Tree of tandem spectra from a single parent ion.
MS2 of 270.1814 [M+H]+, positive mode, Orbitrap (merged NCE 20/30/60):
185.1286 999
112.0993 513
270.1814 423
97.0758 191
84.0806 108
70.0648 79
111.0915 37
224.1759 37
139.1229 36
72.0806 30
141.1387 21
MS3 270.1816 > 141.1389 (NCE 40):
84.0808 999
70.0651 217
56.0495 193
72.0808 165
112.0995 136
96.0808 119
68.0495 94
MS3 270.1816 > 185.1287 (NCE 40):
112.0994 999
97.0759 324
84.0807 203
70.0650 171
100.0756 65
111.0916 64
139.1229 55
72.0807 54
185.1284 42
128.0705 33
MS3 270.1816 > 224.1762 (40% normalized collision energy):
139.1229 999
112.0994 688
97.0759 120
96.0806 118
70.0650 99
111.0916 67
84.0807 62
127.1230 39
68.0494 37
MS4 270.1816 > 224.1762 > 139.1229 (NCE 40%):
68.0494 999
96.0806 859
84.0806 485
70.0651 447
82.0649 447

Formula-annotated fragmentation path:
C13H24N3O3+ -(C5H7NO3)-> C8H17N2+
C13H24N3O3+ -(C4H7NO)-> C9H17N2O2+
C13H24N3O3+ -(CH2O2)-> C12H22N3O+ -(C4H7NO)-> C8H15N2+
Predicted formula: C13H23N3O3
What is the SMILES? CC(C(=O)O)N1CCN(C(C)C(=O)NC2CC2)CC1
